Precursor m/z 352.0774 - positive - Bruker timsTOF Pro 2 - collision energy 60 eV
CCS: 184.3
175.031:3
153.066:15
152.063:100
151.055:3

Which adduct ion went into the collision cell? [M+H]+
Uncharged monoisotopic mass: 351.0696
Which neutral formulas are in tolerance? C17H18ClNO3S (+1.5 ppm), C10H17N5O5S2 (+8.6 ppm), C13H20Cl2N3O2P (+8.8 ppm); 111 CHNOPSFCl formulas within 10 ppm
Suggest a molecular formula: C17H18ClNO3S
Can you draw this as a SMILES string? O=S(=O)(NCC1CCCO1)c1ccc(-c2ccc(Cl)cc2)cc1
